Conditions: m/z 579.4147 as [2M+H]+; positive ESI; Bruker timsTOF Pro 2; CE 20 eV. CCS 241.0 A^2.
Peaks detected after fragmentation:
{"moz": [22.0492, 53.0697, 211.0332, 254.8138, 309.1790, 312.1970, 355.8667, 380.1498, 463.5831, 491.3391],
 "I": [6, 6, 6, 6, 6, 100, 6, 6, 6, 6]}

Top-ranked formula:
C18H27NO2
Proposed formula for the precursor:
C36H55N2O4+
